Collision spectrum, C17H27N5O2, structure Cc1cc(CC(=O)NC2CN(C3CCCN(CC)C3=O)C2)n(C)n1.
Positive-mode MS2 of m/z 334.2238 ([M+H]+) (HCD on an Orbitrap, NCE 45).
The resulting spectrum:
mass;abundance (%)
70.065;9
82.065;15
84.080;21
96.080;24
98.096;100
108.080;13
109.076;11
137.070;16
139.122;8
153.138;12
155.117;15
181.133;32
